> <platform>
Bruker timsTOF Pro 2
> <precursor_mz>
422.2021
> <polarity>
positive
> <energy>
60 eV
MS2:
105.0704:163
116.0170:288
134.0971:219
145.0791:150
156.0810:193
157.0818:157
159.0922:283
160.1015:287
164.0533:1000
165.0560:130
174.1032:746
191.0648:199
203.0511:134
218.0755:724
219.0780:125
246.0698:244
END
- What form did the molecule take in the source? [M+H]+
- Which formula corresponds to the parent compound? C23H27N5OS
- Connectivity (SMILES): Cc1ccc(-n2cnnc2SCC(=O)N2CCN(C)CC2c2ccccc2)cc1C
